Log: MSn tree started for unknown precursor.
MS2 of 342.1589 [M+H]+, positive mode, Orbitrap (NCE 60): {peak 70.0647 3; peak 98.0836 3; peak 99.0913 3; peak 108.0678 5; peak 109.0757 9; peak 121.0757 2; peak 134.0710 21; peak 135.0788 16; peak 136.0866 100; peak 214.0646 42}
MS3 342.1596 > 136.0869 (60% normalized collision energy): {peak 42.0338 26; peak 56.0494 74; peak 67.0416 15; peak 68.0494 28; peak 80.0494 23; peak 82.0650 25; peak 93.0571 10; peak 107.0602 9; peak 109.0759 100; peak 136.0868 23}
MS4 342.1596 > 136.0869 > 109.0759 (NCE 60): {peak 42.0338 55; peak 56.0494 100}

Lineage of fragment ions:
C14H24N5O3S+ -(C7H14N2O3S)-> C7H10N3+ -(CHN)-> C6H9N2+
Formula: C14H23N5O3S
Smiles: N1(C(=O)C2c3cnn(C)c3CCN2S(C)(=O)=O)CCN(C)CC1
